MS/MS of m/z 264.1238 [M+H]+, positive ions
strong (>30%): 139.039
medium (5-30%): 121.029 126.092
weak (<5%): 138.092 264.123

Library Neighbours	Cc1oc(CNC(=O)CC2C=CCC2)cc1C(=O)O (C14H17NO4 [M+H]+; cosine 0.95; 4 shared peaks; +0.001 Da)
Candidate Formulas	C14H17NO4 (+2.9 ppm), C12H22FNS2 (-4.7 ppm), C12H14FN5O (-6.5 ppm); 16 CHNOPSFCl formulas within 10 ppm
Formula	C14H17NO4
Precursor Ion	C14H18NO4+
Groups	carboxylic acid, amide, furan
Smiles	c1c(CN(C)C(=O)C2CC=CC2)oc(C)c1C(=O)O
Instrument	Bruker timsTOF Pro 2
Collision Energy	20 eV
